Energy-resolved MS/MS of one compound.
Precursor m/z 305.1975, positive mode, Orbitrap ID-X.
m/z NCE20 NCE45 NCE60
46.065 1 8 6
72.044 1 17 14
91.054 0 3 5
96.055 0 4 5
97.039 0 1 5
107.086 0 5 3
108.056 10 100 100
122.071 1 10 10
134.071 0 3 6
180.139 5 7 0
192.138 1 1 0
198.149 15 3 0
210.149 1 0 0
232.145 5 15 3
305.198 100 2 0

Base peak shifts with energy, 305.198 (C16H25N4O2+) first, then 108.056 (C5H6N3+) at the top of the ramp.
{"adduct": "[M+H]+", "fragments": "232.145 C13H18N3O+; 198.149 C11H20NO2+; 122.071 C6H8N3+; 108.056 C5H6N3+; 72.044 C3H6NO+", "formula": "C16H24N4O2", "smiles": "CN(C)C(=O)C1CCC(C2CCN(c3ncccn3)CC2)O1"}
